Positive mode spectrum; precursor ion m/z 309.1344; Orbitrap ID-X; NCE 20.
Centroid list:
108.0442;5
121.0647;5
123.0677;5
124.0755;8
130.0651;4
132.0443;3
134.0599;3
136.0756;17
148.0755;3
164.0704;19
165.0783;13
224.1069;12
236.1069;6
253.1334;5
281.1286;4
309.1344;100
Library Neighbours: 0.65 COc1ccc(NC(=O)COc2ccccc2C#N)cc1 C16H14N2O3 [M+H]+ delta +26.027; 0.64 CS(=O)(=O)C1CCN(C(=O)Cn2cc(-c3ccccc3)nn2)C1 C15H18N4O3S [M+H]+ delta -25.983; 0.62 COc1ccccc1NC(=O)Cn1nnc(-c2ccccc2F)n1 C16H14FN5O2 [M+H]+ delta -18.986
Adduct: [M+H]+
Candidate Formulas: C13H21FO7 (0.0 ppm), C9H17F5N4O2 (-0.1 ppm), C17H16N4O2 (-0.7 ppm), C12H19F3N4S (-3.7 ppm); 20 CHNOPSFCl formulas within 5 ppm
Formula: C17H16N4O2
Fragments: 165.0783 C9H11NO2+, 164.0704 C9H10NO2+, 136.0756 C8H10NO+
Smiles: COc1ccccc1NC(=O)Cn1cc(-c2ccccc2)nn1
